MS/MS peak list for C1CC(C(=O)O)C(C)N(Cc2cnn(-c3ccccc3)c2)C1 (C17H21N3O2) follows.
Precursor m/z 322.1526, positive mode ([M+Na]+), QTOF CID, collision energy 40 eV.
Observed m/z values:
strong (>30%): 157.076
medium (5-30%): 95.085 128.049 130.065 156.068
Ion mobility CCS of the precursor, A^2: 189.5
